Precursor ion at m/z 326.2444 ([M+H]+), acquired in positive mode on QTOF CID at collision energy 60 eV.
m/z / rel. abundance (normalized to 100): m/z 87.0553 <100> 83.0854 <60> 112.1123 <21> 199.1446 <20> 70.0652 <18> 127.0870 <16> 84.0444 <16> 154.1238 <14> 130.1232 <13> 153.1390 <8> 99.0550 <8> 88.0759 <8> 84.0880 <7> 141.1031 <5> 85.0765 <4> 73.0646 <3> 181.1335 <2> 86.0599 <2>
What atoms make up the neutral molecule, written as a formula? C17H31N3O3
Which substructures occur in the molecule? amide, urea, morpholine
Q: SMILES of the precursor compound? C(C(=O)NCCNC(=O)N1CC(C)OC(CC)C1)C1CCCC1
